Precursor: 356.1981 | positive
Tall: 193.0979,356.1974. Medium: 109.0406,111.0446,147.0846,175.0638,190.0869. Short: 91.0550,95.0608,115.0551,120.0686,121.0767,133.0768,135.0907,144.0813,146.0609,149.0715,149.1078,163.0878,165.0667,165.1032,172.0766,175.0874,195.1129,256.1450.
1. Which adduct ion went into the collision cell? [M+H]+
2. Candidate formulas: C20H25N3O3 (+3.5 ppm), C12H29N5O5S (+5.3 ppm), C15H25F4N3O2 (+7.1 ppm); 42 CHNOPSFCl formulas within 10 ppm
3. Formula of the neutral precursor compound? C20H25N3O3
4. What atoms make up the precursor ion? C20H26N3O3+
5. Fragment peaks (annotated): 193.0979 C10H13N2O2+; 190.0869 C11H12NO2+; 175.0638 C10H9NO2+; 111.0446 C6H7O2+; 109.0406 C5H5N2O+
6. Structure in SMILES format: COc1cccc2c1CCN(C(=O)C1CCCOC1c1nccn1C)C2
7. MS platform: Bruker timsTOF Pro 2
8. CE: 20/40/60 eV combined
9. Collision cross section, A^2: 183.2
